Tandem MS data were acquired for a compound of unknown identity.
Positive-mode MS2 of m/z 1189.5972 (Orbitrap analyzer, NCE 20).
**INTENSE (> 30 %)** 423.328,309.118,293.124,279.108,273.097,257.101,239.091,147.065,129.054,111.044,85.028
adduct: [M+H]+
formula: C58H92O25
class: Lipids and lipid-like molecules / Prenol lipids
np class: Terpenoids > Triterpenoids
smiles: C=C1CCC2(C(=O)OC3OC(COC4OC(CO)C(OC5OC(C)C(O)C(O)C5O)C(O)C4O)C(O)C(O)C3O)CCC3(C)C(=CCC4C5(C)CCC(OC6OCC(O)C(O)C6OC6OC(C)C(O)C(O)C6O)C(C)(C)C5CCC43C)C2C1
name: ciwujianoside B
reported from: Eleutherococcus senticosus
